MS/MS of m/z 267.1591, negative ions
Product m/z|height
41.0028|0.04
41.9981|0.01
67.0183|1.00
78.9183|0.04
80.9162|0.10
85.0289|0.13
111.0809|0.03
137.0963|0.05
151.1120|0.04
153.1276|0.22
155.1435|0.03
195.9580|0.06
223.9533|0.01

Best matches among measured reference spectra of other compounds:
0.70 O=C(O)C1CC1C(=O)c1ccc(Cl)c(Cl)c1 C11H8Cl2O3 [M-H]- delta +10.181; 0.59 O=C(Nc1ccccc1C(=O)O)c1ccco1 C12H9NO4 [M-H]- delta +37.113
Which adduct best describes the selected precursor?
[M-H]-
Neutral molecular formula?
C15H24O4
PRECURSOR_FORMULA:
C15H23O4-
Major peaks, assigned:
153.1276 C10H17O-, 85.0289 C4H5O2-, 67.0183 C4H3O-
What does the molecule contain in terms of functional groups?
carboxylic acid, ester
Q: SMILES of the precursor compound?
CC1CCC(C(C)C)C(OC(=O)C2CC2C(=O)O)C1
Which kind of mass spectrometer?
Orbitrap ID-X
Collision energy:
NCE 60
